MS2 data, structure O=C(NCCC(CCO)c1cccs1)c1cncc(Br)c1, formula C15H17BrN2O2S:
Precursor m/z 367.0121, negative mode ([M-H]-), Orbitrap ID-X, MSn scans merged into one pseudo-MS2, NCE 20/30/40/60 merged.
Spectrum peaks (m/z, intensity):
41.998 (34, CNO-), 78.918 (100, Br-), 155.945 (8, C5H3BrN-), 198.951 (9, C6H4BrN2O-), 210.059 (6, C10H12NO2S-), 330.991 (4, C15H12BrN2S-), 367.012 (85, C15H16BrN2O2S-)
